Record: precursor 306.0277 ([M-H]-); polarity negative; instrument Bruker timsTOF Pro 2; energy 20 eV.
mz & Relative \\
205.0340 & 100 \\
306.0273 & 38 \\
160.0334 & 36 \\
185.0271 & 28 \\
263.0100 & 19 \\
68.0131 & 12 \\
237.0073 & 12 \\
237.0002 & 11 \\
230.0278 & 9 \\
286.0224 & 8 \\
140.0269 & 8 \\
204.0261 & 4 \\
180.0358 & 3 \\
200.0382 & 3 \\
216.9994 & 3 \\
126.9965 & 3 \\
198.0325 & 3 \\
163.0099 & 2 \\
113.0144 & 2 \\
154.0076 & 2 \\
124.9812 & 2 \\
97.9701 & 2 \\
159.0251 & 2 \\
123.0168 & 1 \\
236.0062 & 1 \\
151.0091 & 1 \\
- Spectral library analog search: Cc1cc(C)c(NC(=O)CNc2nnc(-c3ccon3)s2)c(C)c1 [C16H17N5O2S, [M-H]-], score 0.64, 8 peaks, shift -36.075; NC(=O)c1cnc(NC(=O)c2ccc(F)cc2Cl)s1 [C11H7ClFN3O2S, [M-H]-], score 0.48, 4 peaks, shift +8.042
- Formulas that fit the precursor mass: C9H8F3N5O2S (-0.3 ppm), C8H15F2NO5S2 (-3.2 ppm), C10H10FNO9 (+3.3 ppm), C16H9ClF3N (-8.4 ppm); 66 CHNOPSFCl formulas within 10 ppm
- Formula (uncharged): C9H8F3N5O2S
- What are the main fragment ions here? 286.0224 C9H6F2N5O2S-, 237.0073 C6H4F3N4OS-, 68.0131 C3H2NO-
- Structure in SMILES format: O=C(CNc1nnc(-c2ccon2)s1)NCC(F)(F)F
- Identify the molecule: 2-{[5-(1,2-oxazol-3-yl)-1,3,4-thiadiazol-2-yl]amino}-N-(2,2,2-trifluoroethyl)acetamide
